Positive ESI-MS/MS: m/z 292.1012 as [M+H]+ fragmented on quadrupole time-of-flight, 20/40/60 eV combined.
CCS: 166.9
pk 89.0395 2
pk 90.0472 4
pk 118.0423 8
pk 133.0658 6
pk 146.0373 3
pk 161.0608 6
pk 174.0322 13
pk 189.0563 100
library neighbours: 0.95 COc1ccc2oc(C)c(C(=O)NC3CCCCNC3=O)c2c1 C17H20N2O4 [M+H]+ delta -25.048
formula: C15H17NO3S
precursor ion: C15H18NO3S+
smiles: c12cc(OC)ccc1oc(C)c2C(=O)N1CCSCC1
